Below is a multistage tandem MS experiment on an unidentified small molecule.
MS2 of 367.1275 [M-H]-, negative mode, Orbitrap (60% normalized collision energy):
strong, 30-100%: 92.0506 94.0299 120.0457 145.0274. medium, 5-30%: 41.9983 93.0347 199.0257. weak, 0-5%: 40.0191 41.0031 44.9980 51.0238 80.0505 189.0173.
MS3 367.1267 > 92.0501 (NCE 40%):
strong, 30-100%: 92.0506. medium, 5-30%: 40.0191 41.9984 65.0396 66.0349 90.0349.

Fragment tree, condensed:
C18H18F3N2O3- -(C12H12F3NO3)-> C6H6N-
{"formula": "C18H19F3N2O3", "smiles": "COCCn1cc(C(=O)NC(C)c2cccc(C(F)(F)F)c2)ccc1=O"}
